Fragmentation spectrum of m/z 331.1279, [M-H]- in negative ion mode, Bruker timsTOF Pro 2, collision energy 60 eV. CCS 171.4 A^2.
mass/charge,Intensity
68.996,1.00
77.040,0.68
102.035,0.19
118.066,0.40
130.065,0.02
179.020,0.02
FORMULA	C15H19F3N2O3
FRAGMENTS	118.066 C8H8N-; 77.040 C6H5-; 68.996 CF3-
GROUPS	methoxy; urea; benzene ring; trifluoromethyl
SMILES	COC1COCC1NC(=O)NC(C)(c1ccccc1)C(F)(F)F
